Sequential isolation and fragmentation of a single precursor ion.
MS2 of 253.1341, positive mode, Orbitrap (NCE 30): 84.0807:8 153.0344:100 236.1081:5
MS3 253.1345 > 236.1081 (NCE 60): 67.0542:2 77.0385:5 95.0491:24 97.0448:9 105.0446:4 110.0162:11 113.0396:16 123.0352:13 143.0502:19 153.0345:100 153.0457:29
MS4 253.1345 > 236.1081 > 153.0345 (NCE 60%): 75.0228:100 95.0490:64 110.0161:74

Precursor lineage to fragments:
C13H18FN2O2+ -(H3N)-> C13H15FNO2+ -(C5H9N)-> C8H6FO2+
Question: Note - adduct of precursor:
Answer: [M+H]+
Question: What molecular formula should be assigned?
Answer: C13H17FN2O2
Question: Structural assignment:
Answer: COc1ccc(C(=O)NCC2(CN)CC2)cc1F
